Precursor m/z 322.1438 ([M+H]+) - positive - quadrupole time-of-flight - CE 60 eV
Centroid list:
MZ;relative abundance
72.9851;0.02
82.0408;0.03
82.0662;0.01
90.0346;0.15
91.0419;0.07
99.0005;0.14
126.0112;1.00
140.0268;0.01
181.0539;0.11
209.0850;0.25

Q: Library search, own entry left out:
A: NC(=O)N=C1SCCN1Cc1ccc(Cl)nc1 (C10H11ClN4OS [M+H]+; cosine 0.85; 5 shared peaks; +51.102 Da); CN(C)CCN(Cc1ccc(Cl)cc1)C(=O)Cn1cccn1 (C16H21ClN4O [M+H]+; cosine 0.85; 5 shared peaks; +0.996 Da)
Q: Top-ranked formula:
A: C15H20ClN5O
Q: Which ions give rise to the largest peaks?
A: 209.0850 C11H14ClN2+, 181.0539 C9H10ClN2+, 126.0112 C6H5ClN+, 91.0419 C6H5N+, 90.0346 C6H4N+
Q: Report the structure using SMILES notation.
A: COCc1n[nH]c(C2CCCCN2Cc2ccncc2Cl)n1
Q: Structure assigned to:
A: 3-chloro-4-({2-[3-(methoxymethyl)-1H-1,2,4-triazol-5-yl]piperidin-1-yl}methyl)pyridine
